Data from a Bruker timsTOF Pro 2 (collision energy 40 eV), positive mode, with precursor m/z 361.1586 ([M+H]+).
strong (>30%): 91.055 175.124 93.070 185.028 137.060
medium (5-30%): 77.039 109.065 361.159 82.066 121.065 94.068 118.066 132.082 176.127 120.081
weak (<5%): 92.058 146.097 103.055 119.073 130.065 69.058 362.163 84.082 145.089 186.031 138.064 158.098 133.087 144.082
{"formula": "C19H24N2O3S", "smiles": "COc1ccc(C)cc1S(=O)(=O)N1CCC(Cc2cccnc2)CC1"}
